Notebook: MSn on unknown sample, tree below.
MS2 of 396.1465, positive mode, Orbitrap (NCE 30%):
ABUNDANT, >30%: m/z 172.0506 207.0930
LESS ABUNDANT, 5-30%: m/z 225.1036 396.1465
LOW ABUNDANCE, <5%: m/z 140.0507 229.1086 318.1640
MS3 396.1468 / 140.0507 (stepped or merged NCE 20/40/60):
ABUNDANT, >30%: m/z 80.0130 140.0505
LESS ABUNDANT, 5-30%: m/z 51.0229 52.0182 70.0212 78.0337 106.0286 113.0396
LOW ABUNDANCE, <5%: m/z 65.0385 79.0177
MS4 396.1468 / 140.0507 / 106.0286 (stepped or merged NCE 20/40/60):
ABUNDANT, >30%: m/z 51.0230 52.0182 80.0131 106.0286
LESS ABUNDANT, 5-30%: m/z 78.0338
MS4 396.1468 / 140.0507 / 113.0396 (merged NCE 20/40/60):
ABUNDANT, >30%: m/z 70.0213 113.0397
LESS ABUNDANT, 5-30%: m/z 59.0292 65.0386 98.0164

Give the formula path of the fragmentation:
C20H19FN5O3+, minus C13H12N4O2 gives C7H7FNO+, minus CH3F gives C6H4NO+
C20H19FN5O3+, minus C13H12N4O2 gives C7H7FNO+, minus CHN gives C6H6FO+
Adduct	[M+H]+
Formula	C20H18FN5O3
Smiles	O1N=C(c2ccc(OC)c(F)c2)CC1CNC(=O)c1cn[nH]c1-c1ccncc1
